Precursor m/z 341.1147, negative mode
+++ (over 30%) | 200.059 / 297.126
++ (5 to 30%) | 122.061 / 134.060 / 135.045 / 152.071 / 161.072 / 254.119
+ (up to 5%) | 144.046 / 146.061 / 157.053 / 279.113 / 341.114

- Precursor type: [M-H]-
- Write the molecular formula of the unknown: C18H18N2O5
- Fragment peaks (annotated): 297.126 C17H17N2O3-; 200.059 C11H8N2O2-; 161.072 C9H9N2O-; 152.071 C8H10NO2-; 146.061 C9H8NO-; 135.045 C8H7O2-; 134.060 C8H8NO-; 122.061 C7H8NO-
- Which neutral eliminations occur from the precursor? CO2 (carbon dioxide) to 297.126
- SMILES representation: c1cc(C(NC(=O)c2noc3c2CCCC3)C(=O)O)cc2c1OCC2
- Which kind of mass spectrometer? Bruker timsTOF Pro 2
- Energy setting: 20 eV
- CCS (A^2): 193.1
